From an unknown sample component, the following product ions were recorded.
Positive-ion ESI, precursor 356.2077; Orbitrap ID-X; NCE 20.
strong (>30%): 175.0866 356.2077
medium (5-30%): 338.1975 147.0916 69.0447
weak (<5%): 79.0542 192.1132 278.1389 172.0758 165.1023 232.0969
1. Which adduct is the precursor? [M+H]+
2. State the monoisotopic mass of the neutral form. 355.2008
3. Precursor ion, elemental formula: C19H26N5O2+
4. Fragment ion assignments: 338.1975 C19H24N5O+; 192.1132 C10H14N3O+; 175.0866 C10H11N2O+; 147.0916 C9H11N2+; 79.0542 C6H7+; 69.0447 C3H5N2+
5. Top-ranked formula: C19H25N5O2
6. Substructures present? amide, alcohol, pyrazole, pyrimidine
7. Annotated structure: Cc1nc(C2CC2)nc(C)c1C(=O)NC1CC(Cn2cccn2)CC1O
